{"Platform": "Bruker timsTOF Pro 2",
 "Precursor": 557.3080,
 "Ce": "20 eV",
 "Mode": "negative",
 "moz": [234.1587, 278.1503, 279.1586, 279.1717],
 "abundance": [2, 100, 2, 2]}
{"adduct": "[2M-H]-", "formula": "C14H21N3O3"}
